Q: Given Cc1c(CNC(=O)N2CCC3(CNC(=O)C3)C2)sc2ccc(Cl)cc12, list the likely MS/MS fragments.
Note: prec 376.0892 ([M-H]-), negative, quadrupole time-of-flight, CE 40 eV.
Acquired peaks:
strong (>30%): 180.9889 [C9H6ClS-]
medium (5-30%): 194.0932 [C9H12N3O2-] 204.0787
weak (<5%): 137.0730 139.0871 [C7H11N2O-]
CCS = 195.0
